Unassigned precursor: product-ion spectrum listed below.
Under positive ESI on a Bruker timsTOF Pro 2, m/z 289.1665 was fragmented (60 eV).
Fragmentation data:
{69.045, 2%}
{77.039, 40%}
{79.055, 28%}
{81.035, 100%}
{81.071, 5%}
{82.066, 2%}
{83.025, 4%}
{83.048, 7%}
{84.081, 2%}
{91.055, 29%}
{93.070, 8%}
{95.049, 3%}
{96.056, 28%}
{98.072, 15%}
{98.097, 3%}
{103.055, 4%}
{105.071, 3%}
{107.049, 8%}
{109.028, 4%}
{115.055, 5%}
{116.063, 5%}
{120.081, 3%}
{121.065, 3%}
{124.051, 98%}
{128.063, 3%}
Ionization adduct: [M+H]+. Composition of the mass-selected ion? C15H21N4O2+. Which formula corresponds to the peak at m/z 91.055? C7H7+. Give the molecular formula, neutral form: C15H20N4O2. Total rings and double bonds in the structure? 8. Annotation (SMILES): Cn1nccc1NC(=O)N1CCCCCC1c1ccco1.
